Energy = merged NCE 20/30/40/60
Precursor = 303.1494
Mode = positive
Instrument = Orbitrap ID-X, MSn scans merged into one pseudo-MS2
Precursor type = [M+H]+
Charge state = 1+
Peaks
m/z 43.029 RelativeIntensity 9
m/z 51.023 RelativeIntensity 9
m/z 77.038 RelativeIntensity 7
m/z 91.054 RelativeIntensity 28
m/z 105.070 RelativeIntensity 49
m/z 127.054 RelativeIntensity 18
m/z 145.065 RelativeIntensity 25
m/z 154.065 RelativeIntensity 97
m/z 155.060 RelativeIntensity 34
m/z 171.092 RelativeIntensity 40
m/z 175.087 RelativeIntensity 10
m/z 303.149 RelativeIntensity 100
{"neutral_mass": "302.1419", "candidate_formulas": "C12H20ClFN6 (-0.3 ppm), C20H18N2O (+0.7 ppm), C17H19FN2O2 (-3.1 ppm); 15 CHNOPSFCl formulas within 5 ppm", "formula": "C20H18N2O", "fragments": "175.087 C10H11N2O+; 171.092 C11H11N2+; 155.060 C10H7N2+; 154.065 C11H8N+; 127.054 C10H7+; 105.070 C8H9+; 91.054 C7H7+; 43.029 CH3N2+", "smiles": "O=C(CCc1ccccc1)NN=Cc1cccc2ccccc12"}
